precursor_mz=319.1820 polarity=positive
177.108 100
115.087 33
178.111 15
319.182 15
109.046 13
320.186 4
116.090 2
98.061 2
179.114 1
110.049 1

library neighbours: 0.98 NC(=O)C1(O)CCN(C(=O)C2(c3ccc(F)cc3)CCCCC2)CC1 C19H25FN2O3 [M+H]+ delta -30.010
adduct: [M+H]+
candidate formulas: C11H23FN8S (-1.0 ppm), C18H23FN2O2 (+1.2 ppm), C8H24F2N8OS (-4.6 ppm), C16H22F4N2 (+8.8 ppm); 24 CHNOPSFCl formulas within 10 ppm
formula: C18H23FN2O2
fragments: 177.108 C12H14F+; 115.087 C5H11N2O+; 109.046 C7H6F+
smiles: NC(=O)C1CCN(C(=O)C2(c3ccc(F)cc3)CCCCC2)C1
instrument: Bruker timsTOF Pro 2
collision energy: 20 eV
ccs: 171.5
